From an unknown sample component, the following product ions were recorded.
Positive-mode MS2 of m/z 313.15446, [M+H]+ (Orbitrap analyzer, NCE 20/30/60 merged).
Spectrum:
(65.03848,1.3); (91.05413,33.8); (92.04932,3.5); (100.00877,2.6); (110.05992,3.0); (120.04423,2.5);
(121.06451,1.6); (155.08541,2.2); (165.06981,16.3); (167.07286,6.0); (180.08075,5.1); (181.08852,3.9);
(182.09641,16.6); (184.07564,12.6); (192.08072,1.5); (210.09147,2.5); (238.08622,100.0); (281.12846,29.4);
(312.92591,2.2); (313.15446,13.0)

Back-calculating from [M+H]+, 313.15446 - 1.0073 yields a neutral mass of 312.1472 Da.
Searched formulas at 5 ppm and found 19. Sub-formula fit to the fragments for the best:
C18H20N2O3 -0.7 ppm, 99%
C12H21N6O2P +2.6 ppm, 79%
C11H17FN8O2 +4.3 ppm, 87%
Top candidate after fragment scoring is C18H20N2O3 at -0.7 ppm with RDBE 10.
With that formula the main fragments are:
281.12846 C17H17N2O2+, loss of methanol (CH4O)
238.08622 C15H12NO2+, loss of C3H9NO
182.09641 C13H12N+, loss of C5H9NO3
180.08075 C13H10N+, loss of C5H11NO3
91.05413 C7H7+, loss of C11H14N2O3; benzyl/tropylium
Proposed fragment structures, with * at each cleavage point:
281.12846 *CCNC(=O)c1cccc(NC(=O)Cc2ccccc2)c1
238.08622 *C(=O)c1cccc(NC(=O)Cc2ccccc2)c1
91.05413 *Cc1ccccc1
Identified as COCCNC(=O)c1cccc(NC(=O)Cc2ccccc2)c1 (molecular formula C18H20N2O3).
